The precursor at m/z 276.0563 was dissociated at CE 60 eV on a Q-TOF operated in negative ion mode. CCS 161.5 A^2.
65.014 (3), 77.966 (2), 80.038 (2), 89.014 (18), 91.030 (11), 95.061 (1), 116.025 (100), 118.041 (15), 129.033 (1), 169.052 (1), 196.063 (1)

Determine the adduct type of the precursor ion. [M-H]-
Q: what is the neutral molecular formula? C11H11N5O2S
Can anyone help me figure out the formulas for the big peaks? 118.041 C6H4N3-, 116.025 C6H2N3-, 91.030 C5H3N2-, 89.014 C5HN2-
Record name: N-(5-cyanopyridin-2-yl)-1-ethyl-1H-pyrazole-4-sulfonamide
Structure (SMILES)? CCn1cc(S(=O)(=O)Nc2ccc(C#N)cn2)cn1
